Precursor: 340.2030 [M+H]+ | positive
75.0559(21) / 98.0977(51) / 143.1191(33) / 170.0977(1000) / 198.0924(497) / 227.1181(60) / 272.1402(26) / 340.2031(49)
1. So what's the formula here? C20H25N3O2
2. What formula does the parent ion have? C20H26N3O2+
3. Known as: N-(carbamoylmethyl)-N-cyclopentyl-2-(2,4-dimethylquinolin-3-yl)acetamide
4. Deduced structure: Cc1nc2ccccc2c(C)c1CC(=O)N(CC(N)=O)C1CCCC1
5. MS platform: Bruker timsTOF Pro 2
6. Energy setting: 40 eV
7. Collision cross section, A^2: 183.9
